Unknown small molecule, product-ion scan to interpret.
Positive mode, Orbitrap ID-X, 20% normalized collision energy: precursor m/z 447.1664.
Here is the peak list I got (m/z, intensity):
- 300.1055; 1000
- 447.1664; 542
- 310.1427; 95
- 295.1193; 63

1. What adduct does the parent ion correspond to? [M+H]+
2. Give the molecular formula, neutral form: C24H22N4O5
3. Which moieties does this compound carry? amide; methoxy; benzene ring; imidazole
4. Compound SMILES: c1(-c2cn3nc(OC)ccc3n2)ccc(C)c(NC(=O)C(C)Oc2ccc3c(c2)OCO3)c1
